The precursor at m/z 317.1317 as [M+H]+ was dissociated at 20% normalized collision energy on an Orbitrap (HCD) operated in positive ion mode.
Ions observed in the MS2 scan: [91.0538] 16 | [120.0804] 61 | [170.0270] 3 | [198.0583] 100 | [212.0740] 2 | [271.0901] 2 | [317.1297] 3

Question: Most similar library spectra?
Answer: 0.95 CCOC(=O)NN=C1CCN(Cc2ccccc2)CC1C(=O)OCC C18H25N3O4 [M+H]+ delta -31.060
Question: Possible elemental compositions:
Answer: C17H20N2O2S (-0.4 ppm), C11H19F3N2O5 (-0.6 ppm), C15H14F2N6 (-1.2 ppm), C15H22FO4P (+1.4 ppm); 25 CHNOPSFCl formulas within 5 ppm
Question: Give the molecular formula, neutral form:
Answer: C17H20N2O2S
Question: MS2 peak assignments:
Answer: 198.0583 C9H12NO2S+; 170.0270 C7H8NO2S+; 120.0804 C8H10N+; 91.0538 C7H7+
Question: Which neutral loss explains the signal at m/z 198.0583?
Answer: C8H9N
Question: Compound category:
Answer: Organoheterocyclic compounds > Thienopyridines
Question: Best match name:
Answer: Tinoridine
Question: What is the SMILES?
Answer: CCOC(=O)c1c(N)sc2c1CCN(Cc1ccccc1)C2
